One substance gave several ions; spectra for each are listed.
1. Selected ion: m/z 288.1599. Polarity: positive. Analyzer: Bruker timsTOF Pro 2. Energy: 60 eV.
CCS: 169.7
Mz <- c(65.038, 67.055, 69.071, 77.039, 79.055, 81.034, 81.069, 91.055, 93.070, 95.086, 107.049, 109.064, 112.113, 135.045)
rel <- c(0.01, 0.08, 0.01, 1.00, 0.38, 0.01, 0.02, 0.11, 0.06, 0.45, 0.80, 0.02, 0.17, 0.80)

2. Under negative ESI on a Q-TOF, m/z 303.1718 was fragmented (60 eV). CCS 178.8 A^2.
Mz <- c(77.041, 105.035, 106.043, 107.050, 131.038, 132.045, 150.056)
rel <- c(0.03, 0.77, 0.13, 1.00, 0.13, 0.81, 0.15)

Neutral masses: 304.1792 from 288.1599 as [M+H-NH3]+; 304.1791 from 303.1718 as [M-H]-.
{"formula": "C17H24N2O3", "fragments": "from the [M+H-NH3]+ precursor, 135.045 C8H7O2+, 107.049 C7H7O+, 95.086 C7H11+, 79.055 C6H7+, 77.039 C6H5+", "smiles": "C1(C(CC(N)=O)NC(=O)c2cc(C)ccc2O)CCCCC1"}
